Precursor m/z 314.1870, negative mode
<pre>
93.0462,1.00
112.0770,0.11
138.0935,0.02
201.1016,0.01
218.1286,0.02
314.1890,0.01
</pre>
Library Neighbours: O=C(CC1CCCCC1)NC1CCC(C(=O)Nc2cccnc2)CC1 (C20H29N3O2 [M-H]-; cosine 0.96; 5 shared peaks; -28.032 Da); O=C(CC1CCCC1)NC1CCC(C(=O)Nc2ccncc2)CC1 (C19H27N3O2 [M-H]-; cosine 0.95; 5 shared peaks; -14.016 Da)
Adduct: [M-H]-
Formula: C18H25N3O2
Rdbe: 8
Smiles: O=C(Nc1cccnc1)C1CCC(NC(=O)C2CCCC2)CC1
Instrument: Bruker timsTOF Pro 2
Collision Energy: 40 eV
Ccs: 180.7
